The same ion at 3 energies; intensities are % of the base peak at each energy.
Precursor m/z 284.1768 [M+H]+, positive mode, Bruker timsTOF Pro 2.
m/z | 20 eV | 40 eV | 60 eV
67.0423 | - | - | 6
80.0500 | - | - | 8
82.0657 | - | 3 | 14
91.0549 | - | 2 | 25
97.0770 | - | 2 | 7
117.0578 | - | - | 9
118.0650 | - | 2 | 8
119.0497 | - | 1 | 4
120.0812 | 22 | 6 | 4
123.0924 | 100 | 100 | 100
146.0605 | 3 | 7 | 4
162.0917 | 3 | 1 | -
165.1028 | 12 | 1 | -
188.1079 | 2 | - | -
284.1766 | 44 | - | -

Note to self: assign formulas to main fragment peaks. 165.1028 C9H13N2O+; 123.0924 C7H11N2+; 120.0812 C8H10N+; 91.0549 C7H7+; 82.0657 C5H8N+. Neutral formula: C17H21N3O. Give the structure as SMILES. Cc1n[nH]c(C)c1C(C)CC(=O)N1Cc2ccccc2C1.
